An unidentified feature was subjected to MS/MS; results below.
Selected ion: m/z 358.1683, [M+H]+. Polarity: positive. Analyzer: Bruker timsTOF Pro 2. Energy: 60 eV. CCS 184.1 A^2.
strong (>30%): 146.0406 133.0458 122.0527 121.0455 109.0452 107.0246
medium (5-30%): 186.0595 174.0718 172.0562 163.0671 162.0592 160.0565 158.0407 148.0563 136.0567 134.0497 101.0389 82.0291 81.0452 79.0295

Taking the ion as [M+H]+, the neutral mass is 358.1683 - 1.0073 = 357.1610 Da.
How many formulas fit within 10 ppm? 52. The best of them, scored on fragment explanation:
C15H21F2N5O3 -0.6 ppm, 97%
C16H25FN3O3P -2.1 ppm, 97%
C18H20FN5O2 +2.6 ppm, 100%
C13H21ClFN9 +5.0 ppm, 88%
C15H24FN5O2S -6.9 ppm, 97%
Given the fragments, C18H20FN5O2 is the most plausible formula (+2.6 ppm; RDBE 11).
Product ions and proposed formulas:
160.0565 C10H7FN+, loss of C8H14N4O2
148.0563 C9H7FN+, loss of C9H14N4O2
146.0406 C9H5FN+, loss of C9H16N4O2
136.0567 C8H7FN+, loss of C10H14N4O2
133.0458 C9H6F+, loss of C9H15N5O2
122.0527 C8H7F+, loss of C10H14N5O2
121.0455 C8H6F+, loss of C10H15N5O2
109.0452 C7H6F+, loss of C11H15N5O2; fluorobenzyl
101.0389 C8H5+, loss of C10H16FN5O2
Q: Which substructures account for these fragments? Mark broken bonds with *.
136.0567 *NCC(*)c1cccc(F)c1
122.0527 *CC(*)c1cccc(F)c1
121.0455 *CC(*)c1cccc(F)c1
109.0452 *C(*)c1cccc(F)c1
Answer: C18H20FN5O2, N(CC(c1cccc(F)c1)N1CCOCC1)c1ncnc2onc(C)c12
